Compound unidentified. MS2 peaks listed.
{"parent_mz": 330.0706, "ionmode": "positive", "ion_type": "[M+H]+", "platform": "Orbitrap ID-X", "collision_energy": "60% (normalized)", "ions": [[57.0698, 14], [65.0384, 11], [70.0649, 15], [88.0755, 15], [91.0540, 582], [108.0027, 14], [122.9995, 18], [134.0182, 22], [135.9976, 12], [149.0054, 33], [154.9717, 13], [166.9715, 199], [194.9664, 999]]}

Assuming [M+H]+, subtracting the adduct gives 330.0706 - 1.0073 = 329.0633 Da for the neutral.
42 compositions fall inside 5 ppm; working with C18H16ClNOS (-2.4 ppm; RDBE 11).
Peak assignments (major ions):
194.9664 C9H4ClOS+, loss of C9H13N
166.9715 C8H4ClS+, loss of C10H13NO
91.0540 C7H7+, loss of C11H10ClNOS; benzyl/tropylium
Which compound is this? 3-chloro-N-(3-phenylpropyl)-1-benzothiophene-2-carboxamide, C18H16ClNOS, SMILES O=C(NCCCc1ccccc1)c1sc2ccccc2c1Cl.
